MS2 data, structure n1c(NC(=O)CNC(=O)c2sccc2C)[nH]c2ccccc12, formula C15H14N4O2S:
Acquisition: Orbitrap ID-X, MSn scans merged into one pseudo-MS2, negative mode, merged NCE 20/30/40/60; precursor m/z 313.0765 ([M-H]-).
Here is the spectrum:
> 56.980 5;
> 57.976 3;
> 70.996 3;
> 97.012 8;
> 104.051 6;
> 109.012 13;
> 120.999 13;
> 132.057 100;
> 136.023 47;
> 144.057 2;
> 172.051 3;
> 180.012 60;
> 313.076 20
